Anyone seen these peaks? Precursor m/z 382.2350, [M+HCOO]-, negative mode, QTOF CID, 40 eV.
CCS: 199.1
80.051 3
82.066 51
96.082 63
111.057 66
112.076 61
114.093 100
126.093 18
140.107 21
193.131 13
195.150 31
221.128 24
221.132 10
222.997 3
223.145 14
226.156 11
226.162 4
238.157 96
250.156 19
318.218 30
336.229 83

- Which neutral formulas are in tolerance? C18H31N3O3 (+0.8 ppm), C16H33F2N3S (+1.4 ppm), C16H30F3N3O (+8.0 ppm); 16 CHNOPSFCl formulas within 10 ppm
- State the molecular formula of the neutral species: C18H31N3O3
- Neutral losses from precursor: CH2O2 (formic acid from the adduct) to 336.229
- Structure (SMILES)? O=C(C1CCCCC1)N1CCC(NC(=O)N2CCCC2CCO)C1
- Known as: N-(1-cyclohexanecarbonylpyrrolidin-3-yl)-2-(2-hydroxyethyl)pyrrolidine-1-carboxamide
